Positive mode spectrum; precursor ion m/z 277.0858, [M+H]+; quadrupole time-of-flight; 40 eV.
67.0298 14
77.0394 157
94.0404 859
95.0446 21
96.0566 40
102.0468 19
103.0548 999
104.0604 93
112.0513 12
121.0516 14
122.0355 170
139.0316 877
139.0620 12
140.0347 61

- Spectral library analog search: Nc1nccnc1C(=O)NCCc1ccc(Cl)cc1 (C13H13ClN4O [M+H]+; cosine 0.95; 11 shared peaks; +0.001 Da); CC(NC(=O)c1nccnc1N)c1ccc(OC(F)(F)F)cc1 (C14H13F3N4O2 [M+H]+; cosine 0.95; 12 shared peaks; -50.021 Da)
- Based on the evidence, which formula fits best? C13H13ClN4O
- Which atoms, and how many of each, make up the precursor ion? C13H14ClN4O+
- Identify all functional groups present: amide, benzene ring, aryl chloride
- Can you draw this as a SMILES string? CC(NC(=O)c1nccnc1N)c1cccc(Cl)c1
